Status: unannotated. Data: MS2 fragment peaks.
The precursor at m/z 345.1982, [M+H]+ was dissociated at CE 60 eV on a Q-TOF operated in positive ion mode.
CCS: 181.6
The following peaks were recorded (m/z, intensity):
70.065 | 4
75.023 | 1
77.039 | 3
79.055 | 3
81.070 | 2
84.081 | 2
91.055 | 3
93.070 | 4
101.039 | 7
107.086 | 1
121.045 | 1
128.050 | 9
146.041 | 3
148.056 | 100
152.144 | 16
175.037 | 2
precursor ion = C20H26FN2O2+
diagnostic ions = 77.039 = phenyl; 70.065 = pyrrolinium (proline/pyrrolidine immonium)
formula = C20H25FN2O2
rdbe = 9
smiles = O=C(Cc1c[nH]c2cc(F)ccc12)N1CCCC1C1CCCCC1O
